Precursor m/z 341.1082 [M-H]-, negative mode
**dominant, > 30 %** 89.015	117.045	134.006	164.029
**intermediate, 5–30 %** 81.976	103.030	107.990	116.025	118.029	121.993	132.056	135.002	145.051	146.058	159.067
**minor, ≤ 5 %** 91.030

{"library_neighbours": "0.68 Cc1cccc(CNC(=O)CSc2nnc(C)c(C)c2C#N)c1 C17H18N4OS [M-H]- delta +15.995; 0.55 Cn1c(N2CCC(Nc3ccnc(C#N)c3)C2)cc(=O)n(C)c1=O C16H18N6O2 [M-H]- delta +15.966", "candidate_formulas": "C12H21F2N2O5P (-0.4 ppm), C17H18N4O2S (+1.3 ppm), C9H19F5N4O2S (+1.7 ppm), C11H21Cl2FN6O (+4.9 ppm), C9H16F6N4O3 (+8.2 ppm); 77 CHNOPSFCl formulas within 10 ppm", "formula": "C17H18N4O2S", "fragments": "164.029 C7H6N3S-, 134.006 C7H4NS-, 117.045 C7H5N2-", "smiles": "COc1ccc(CNC(=O)CSc2nnc(C)c(C)c2C#N)cc1", "instrument": "Bruker timsTOF Pro 2", "collision_energy": "60 eV", "ccs": "177.7"}
